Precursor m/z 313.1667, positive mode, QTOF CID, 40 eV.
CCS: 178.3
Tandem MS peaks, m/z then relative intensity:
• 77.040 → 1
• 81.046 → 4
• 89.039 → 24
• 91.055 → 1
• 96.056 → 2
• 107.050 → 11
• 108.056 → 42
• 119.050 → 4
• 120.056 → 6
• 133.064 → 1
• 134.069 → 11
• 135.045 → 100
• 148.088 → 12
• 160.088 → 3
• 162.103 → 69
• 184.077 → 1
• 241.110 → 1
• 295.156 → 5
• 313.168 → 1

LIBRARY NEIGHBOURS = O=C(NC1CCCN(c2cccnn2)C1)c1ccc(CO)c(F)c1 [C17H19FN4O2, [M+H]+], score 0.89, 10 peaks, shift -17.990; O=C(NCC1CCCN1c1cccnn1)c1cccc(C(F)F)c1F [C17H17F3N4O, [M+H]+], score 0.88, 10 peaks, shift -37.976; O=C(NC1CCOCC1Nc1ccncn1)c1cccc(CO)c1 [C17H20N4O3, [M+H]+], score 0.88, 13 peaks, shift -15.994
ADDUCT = [M+H]+
CANDIDATE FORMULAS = C17H20N4O2 (+2.6 ppm), C12H26FN2O4P (-6.4 ppm), C13H26ClFN2O3 (-7.0 ppm), C14H30ClO3P (-8.6 ppm); 31 CHNOPSFCl formulas within 10 ppm
FORMULA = C17H20N4O2
NAME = 3-(hydroxymethyl)-N-{[1-(pyridazin-3-yl)pyrrolidin-2-yl]methyl}benzamide
SMILES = O=C(NCC1CCCN1c1cccnn1)c1cccc(CO)c1
